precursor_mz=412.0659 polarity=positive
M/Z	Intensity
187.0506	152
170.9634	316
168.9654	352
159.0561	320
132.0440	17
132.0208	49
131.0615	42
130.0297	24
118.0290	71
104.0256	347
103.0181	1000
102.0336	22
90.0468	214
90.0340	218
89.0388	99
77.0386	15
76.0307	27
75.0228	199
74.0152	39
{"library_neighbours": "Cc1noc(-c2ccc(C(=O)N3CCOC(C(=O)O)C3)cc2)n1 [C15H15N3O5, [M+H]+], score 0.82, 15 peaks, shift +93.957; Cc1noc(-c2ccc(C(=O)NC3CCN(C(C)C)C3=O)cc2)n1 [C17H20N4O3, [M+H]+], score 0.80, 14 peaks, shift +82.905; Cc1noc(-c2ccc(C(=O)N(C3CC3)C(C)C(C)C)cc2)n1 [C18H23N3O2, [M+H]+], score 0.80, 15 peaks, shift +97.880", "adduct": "[M+H]+", "neutral_mass": "411.0582", "formula": "C20H18BrN3O2", "precursor_ion": "C20H19BrN3O2+", "fragments": "187.0506 C10H7N2O2+, 168.9654 C7H6Br+, 159.0561 C9H7N2O+, 131.0615 C8H7N2+, 103.0181 C7H3O+, 90.0468 C7H6+, 89.0388 C7H5+, 75.0228 C6H3+", "groups": "amide; benzene ring; aryl bromide", "smiles": "Cc1noc(-c2ccc(C(=O)N(Cc3cccc(Br)c3)C3CC3)cc2)n1", "instrument": "Bruker timsTOF Pro 2", "collision_energy": "60 eV", "ccs": "195.9"}
